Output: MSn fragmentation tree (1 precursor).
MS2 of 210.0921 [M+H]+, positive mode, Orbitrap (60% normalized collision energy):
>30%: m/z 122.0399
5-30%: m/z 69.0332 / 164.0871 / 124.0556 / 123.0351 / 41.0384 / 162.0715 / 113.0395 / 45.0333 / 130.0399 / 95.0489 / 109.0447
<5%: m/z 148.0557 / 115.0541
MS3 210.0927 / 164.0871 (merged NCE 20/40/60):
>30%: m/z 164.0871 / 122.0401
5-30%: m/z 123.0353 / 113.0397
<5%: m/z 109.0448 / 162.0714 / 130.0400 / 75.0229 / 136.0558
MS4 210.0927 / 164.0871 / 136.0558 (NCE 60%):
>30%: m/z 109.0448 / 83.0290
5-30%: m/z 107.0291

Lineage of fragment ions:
C11H13FNO2+, minus CH2O2 gives C10H11FN+, minus C2H4 gives C8H7FN+
1. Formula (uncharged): C11H12FNO2
2. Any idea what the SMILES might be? O=C(O)C1CCN(c2ccccc2F)C1
